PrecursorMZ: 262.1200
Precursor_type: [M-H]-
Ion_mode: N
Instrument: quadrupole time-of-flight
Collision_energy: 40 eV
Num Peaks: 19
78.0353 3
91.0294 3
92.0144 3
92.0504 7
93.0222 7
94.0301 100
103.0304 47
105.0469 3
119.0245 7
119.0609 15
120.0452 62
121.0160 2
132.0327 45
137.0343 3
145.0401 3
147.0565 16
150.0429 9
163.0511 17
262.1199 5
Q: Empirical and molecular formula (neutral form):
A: C13H17N3O3
Q: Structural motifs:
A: amide; phenol; pyridine; pyrrolidine
Q: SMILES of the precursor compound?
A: C1CCN(C(=O)C(C)NC(=O)c2cccnc2O)C1
Q: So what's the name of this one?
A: 2-hydroxy-N-[1-oxo-1-(pyrrolidin-1-yl)propan-2-yl]pyridine-3-carboxamide
